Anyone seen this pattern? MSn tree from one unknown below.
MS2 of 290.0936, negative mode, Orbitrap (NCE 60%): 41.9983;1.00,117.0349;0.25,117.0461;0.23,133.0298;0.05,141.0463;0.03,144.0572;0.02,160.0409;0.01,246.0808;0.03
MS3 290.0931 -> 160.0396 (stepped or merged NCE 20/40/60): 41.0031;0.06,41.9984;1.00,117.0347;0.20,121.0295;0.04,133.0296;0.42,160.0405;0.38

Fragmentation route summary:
C17H12N3O2- -(C8H6N2)-> C9H6NO2-
Adduct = [M-H]-
Formula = C17H13N3O2
Smiles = N(Cc1nc2ccccc2[nH]1)C(=O)c1coc2ccccc12
